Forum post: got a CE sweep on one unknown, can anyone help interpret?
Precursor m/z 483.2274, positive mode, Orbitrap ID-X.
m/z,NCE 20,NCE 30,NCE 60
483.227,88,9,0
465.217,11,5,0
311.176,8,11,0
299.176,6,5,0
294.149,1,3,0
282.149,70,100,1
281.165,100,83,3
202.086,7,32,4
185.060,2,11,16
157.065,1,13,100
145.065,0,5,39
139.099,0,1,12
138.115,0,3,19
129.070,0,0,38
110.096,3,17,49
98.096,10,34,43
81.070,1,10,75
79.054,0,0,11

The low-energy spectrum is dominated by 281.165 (C18H21N2O+), the high-energy spectrum by 157.065 (C11H9O+).
Question: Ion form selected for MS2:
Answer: [M+H]+
Question: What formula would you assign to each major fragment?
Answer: 465.217 C30H29N2O3+; 311.176 C19H23N2O2+; 282.149 C18H20NO2+; 281.165 C18H21N2O+; 202.086 C12H12NO2+; 185.060 C12H9O2+; 157.065 C11H9O+; 145.065 C10H9O+
Question: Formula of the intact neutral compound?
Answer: C30H30N2O4
Question: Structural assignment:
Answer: O=C(COc1ccc2ccccc2c1)NC1CCCCC1NC(=O)COc1ccc2ccccc2c1
